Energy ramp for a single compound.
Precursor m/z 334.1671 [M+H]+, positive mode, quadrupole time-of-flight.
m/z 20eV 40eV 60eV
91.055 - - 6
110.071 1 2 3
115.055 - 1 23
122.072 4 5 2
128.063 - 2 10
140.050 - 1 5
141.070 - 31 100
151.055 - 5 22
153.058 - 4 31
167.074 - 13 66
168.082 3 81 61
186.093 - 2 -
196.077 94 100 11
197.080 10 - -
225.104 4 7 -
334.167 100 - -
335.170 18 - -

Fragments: 196.077 C13H10NO+, 168.082 C12H10N+, 167.074 C12H9N+, 153.058 C11H7N+, 151.055 C12H7+
Formula: C19H19N5O
Smiles: Cc1nc(-c2ccccc2)ccc1C(=O)NCc1nnc2n1CCC2
Name: 2-methyl-6-phenyl-N-({5H,6H,7H-pyrrolo[2,1-c][1,2,4]triazol-3-yl}methyl)pyridine-3-carboxamide
